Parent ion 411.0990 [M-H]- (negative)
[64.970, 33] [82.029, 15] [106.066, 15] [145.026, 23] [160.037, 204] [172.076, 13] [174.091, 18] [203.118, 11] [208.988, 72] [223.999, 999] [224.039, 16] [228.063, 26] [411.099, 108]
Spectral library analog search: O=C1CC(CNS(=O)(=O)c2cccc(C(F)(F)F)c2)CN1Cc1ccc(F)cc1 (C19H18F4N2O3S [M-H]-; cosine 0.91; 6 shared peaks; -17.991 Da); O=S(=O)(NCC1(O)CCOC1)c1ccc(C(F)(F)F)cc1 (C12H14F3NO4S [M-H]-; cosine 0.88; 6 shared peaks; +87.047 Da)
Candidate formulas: C19H19F3N2O3S (-1.4 ppm), C10H21F4N6O3PS (-1.7 ppm), C19H25ClN2O2S2 (+4.1 ppm), C11H21ClN8O5S (+4.5 ppm), C9H14F6N8O4 (+5.0 ppm); 119 CHNOPSFCl formulas within 5 ppm
Which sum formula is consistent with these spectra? C19H19F3N2O3S
What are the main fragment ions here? 64.970 HO2S-
Structure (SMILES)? Cc1ccc(N2CC(CNS(=O)(=O)c3cccc(C(F)(F)F)c3)CC2=O)cc1
Which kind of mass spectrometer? Orbitrap ID-X
Which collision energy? NCE 45
